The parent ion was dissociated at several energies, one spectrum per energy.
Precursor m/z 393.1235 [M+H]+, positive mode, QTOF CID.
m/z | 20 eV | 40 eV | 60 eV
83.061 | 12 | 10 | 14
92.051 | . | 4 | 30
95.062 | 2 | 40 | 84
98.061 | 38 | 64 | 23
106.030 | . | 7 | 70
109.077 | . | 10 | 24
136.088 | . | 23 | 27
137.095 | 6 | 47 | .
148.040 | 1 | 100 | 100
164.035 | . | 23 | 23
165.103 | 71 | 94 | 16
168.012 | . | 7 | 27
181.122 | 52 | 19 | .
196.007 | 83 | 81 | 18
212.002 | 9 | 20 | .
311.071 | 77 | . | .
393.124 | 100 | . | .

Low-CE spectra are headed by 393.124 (C17H21N4O5S+); high-CE spectra are headed by 148.040 (C8H6NO2+).
Which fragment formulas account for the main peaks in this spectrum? 311.071 C13H15N2O5S+; 212.002 C8H6NO4S+; 196.007 C8H6NO3S+; 168.012 C7H6NO2S+; 165.103 C9H13N2O+; 148.040 C8H6NO2+; 136.088 C7H10N3+; 109.077 C6H9N2+. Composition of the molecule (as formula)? C17H20N4O5S. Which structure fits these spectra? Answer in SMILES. Cn1cc(C2OCCCC2NS(=O)(=O)c2ccc3c(c2)NC(=O)CO3)cn1.
